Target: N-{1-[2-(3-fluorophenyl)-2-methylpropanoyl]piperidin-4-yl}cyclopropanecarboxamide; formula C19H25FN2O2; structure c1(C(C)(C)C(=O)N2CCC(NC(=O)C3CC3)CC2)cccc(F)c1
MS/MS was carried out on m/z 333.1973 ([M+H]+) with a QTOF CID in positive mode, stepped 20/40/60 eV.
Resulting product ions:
83.029 22
84.081 99
109.045 766
137.076 999
151.124 28
169.134 266
265.172 70
333.198 427
